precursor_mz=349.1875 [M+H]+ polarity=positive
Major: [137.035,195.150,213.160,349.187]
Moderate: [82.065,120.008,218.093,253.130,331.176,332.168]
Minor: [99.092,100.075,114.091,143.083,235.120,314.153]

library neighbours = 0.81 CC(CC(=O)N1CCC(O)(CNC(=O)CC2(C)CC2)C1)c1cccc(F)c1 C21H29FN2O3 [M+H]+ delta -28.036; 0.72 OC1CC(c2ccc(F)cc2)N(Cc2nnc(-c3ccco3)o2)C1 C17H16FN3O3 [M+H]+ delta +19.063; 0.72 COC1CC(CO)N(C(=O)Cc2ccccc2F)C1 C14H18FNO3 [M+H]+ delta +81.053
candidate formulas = C10H24N10O2S (-0.6 ppm), C17H24N4O4 (+1.3 ppm), C10H21F5N8 (-2.0 ppm), C14H28ClF3N2O2 (+3.1 ppm), C17H29FO4S (+9.1 ppm); 38 CHNOPSFCl formulas within 10 ppm
formula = C17H24N4O4
smiles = NC(=O)c1cc(C(=O)N2CCC(NC(=O)C3CCCC3)C(O)C2)c[nH]1
instrument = Bruker timsTOF Pro 2
collision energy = 20 eV
ccs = 189.8
